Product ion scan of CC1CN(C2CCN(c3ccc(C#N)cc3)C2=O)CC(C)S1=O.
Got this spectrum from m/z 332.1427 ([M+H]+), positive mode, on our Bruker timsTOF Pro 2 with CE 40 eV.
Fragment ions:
pico m/z 73.0119, int. 14
pico m/z 84.0818, int. 79
pico m/z 91.0219, int. 19
pico m/z 129.0449, int. 4
pico m/z 131.0611, int. 100
pico m/z 145.0768, int. 8
pico m/z 157.0768, int. 5
pico m/z 171.0920, int. 11
pico m/z 185.0719, int. 9
pico m/z 186.0780, int. 5
pico m/z 214.0982, int. 4
pico m/z 242.1298, int. 35
Ion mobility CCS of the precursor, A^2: 186.1
